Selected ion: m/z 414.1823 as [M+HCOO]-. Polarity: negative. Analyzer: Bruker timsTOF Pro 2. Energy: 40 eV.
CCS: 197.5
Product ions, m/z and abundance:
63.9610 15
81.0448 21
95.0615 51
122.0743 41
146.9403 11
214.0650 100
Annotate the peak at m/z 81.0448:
C4H5N2-
Chemical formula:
C16H27N5O3S
Structure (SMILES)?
CCN(CCNC(=O)N1CCS(=O)(=O)CC1c1cnn(C)c1)C1CC1
